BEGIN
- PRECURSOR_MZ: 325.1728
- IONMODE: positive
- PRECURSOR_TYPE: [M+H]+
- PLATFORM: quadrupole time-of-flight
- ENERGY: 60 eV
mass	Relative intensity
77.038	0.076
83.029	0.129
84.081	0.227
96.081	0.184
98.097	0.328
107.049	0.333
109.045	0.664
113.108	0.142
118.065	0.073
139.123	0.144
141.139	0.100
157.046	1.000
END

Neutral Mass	324.1649
Formula	C17H22F2N2O2
Rdbe	7
Smiles	O=C(Cc1cccc(OC(F)F)c1)N1CCCN2CCCC2C1
Name	2-[3-(difluoromethoxy)phenyl]-1-{octahydro-1H-pyrrolo[1,2-a][1,4]diazepin-2-yl}ethan-1-one
